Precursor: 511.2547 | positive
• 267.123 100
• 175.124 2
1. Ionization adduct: [2M+Na]+
2. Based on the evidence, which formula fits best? C13H16N4O
3. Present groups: amide; primary amine; benzene ring; pyrrolidine; pyrazole
4. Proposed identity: (3R)-1-(5-methyl-1H-indazole-3-carbonyl)pyrrolidin-3-amine
5. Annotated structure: Cc1ccc2[nH]nc(C(=O)N3CCC(N)C3)c2c1
6. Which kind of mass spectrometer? Bruker timsTOF Pro 2
7. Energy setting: 20/40/60 eV combined
8. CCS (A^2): 226.3
